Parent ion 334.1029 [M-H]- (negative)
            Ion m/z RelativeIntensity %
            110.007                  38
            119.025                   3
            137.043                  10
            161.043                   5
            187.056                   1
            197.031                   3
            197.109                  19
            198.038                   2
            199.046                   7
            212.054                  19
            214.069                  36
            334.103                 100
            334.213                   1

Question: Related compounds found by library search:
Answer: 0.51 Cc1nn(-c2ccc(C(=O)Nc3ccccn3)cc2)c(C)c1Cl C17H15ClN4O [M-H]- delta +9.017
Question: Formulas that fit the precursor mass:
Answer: C19H17N3OS (+2.8 ppm), C10H21Cl2F2N5O (+3.1 ppm), C14H23FNO3PS (-5.5 ppm), C13H17ClF3N5 (-6.8 ppm), C16H13N7O2 (-8.6 ppm); 69 CHNOPSFCl formulas within 10 ppm
Question: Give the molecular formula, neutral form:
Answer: C19H17N3OS
Question: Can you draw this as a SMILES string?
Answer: Cc1cc(Sc2ncccc2C(=O)Nc2ccncc2)ccc1C
Question: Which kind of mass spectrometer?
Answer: Bruker timsTOF Pro 2
Question: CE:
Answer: 20/40/60 eV combined
Question: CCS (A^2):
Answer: 186.3
